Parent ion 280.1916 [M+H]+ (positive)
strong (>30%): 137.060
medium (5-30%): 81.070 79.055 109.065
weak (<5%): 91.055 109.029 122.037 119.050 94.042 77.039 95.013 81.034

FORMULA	C16H25NO3
FRAGMENTS	137.060 C8H9O2+; 81.070 C6H9+; 79.055 C6H7+
GROUPS	amide; methoxy; furan
SMILES	COCC1CCCN(C(=O)c2ccoc2C(C)C)CC1
INSTRUMENT	Bruker timsTOF Pro 2
COLLISION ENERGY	40 eV
CCS	165.2
